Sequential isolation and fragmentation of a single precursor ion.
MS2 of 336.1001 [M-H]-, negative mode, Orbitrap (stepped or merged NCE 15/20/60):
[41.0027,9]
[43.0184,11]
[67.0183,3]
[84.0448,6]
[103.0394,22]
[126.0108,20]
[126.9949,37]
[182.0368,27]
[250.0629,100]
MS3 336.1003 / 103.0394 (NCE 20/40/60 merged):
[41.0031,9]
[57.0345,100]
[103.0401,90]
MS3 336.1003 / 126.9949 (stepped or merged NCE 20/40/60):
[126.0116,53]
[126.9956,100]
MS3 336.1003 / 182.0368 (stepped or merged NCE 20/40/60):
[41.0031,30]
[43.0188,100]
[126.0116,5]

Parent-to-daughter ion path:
C17H19ClNO4-, minus C11H15NO3 gives C6H4ClO-
C17H19ClNO4-, minus C8H10O3 gives C9H9ClNO-
formula: C17H20ClNO4
smiles: OC(CCNC(=O)C(C)(C)Oc1ccc(Cl)cc1)c1ccco1
